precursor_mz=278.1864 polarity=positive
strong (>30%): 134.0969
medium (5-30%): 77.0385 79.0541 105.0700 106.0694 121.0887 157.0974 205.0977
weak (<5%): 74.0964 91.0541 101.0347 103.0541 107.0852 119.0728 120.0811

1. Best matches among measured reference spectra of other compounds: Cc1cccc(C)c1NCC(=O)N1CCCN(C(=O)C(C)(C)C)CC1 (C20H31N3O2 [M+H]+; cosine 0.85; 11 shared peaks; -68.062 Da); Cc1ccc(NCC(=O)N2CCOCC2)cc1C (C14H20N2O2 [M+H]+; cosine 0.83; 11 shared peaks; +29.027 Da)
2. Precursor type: [M+H]+
3. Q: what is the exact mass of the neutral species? 277.1790
4. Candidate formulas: C15H23N3O2 (+0.3 ppm), C10H24ClN7 (+3.4 ppm), C8H20FN9O (+5.9 ppm); 8 CHNOPSFCl formulas within 10 ppm
5. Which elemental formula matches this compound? C15H23N3O2
6. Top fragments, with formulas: 205.0977 C11H13N2O2+; 157.0974 C7H13N2O2+; 134.0969 C9H12N+; 121.0887 C8H11N+; 105.0700 C8H9+; 91.0541 C7H7+; 77.0385 C6H5+; 74.0964 C4H12N+
7. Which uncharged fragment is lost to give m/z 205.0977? C4H11N
8. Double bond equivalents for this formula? 6
9. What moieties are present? amide, imide, aniline nitrogen, urea, benzene ring
10. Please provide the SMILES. Cc1ccc(NCC(=O)NC(=O)NCC(C)C)c(C)c1
11. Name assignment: 1-{2-[(2,4-dimethylphenyl)amino]acetyl}-3-(2-methylpropyl)urea
12. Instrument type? Bruker timsTOF Pro 2
13. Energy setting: stepped 20/40/60 eV
14. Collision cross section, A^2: 174.1
